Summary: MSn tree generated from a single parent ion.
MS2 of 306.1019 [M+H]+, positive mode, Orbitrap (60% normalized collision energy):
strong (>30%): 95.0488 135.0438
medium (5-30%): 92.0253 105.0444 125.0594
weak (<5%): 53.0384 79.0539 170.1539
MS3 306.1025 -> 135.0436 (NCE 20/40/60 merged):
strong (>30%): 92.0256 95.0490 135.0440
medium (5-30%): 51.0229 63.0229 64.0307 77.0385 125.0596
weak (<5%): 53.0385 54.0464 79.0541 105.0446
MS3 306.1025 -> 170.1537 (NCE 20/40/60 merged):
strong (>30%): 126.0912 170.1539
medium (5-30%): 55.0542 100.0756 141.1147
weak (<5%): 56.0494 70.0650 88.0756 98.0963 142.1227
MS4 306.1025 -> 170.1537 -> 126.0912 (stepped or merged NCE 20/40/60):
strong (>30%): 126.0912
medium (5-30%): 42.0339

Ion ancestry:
C13H16N5O2S+ -(C5H9N5S)-> C8H7O2+
{"formula": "C13H15N5O2S", "smiles": "COc1ccc(C(=O)N2CCSCC2c2nn[nH]n2)cc1"}
